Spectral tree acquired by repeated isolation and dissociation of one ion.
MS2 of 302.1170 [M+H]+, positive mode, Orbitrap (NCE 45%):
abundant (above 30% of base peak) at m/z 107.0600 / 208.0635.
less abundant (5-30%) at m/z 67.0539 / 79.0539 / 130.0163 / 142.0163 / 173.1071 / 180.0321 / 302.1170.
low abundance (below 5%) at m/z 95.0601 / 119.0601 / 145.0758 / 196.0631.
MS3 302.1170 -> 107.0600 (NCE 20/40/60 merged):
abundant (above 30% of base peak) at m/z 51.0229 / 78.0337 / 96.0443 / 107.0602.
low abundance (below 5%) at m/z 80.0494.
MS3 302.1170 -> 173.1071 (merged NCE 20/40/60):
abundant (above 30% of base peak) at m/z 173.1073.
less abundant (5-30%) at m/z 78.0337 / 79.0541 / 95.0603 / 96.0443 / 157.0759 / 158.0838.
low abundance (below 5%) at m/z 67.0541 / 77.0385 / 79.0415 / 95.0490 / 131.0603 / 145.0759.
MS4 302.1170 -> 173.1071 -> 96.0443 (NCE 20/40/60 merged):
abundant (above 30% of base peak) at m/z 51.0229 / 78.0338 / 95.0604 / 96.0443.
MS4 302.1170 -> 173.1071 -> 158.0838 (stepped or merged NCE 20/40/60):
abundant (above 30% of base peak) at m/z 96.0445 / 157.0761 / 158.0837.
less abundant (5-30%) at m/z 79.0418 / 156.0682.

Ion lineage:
C15H17ClN5+ -(C9H10ClN3)-> C6H7N2+
C15H17ClN5+ -(C4H4ClN3)-> C11H13N2+ -(CH3)-> C10H10N2+
Q: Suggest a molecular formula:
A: C15H16ClN5
Q: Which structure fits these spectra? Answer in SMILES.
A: Clc1cnc(N2CCC3CN(c4ccccn4)CC32)nc1
